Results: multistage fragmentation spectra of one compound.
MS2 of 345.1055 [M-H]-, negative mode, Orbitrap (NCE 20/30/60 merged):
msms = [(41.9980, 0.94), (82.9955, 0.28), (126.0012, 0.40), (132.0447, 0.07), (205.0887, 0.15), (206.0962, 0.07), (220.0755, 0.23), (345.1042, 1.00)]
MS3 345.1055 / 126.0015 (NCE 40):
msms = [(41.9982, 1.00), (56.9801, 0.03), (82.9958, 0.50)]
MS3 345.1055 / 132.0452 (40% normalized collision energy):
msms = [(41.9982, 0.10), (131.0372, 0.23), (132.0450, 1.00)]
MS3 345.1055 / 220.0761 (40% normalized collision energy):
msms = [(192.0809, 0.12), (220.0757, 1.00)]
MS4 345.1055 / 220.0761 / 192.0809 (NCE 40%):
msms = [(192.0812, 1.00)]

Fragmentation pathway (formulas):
C21H17N2OS-, minus C16H13N gives C5H4NOS-
1. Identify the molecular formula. C21H18N2OS
2. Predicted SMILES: O=C(NCC(c1ccccc1)c1c[nH]c2ccccc12)c1cccs1
3. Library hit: N-[2-(1H-indol-3-yl)-2-phenylethyl]thiophene-2-carboxamide
